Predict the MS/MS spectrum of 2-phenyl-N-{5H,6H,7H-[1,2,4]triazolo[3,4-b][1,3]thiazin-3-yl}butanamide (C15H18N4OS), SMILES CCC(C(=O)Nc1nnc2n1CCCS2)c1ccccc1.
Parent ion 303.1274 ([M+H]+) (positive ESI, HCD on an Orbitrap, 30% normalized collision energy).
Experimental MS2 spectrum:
157.0542[100] [C5H9N4S+] 303.1277[16] [C15H19N4OS+] 119.0854[15] [C9H11+] 91.0541[9] [C7H7+]
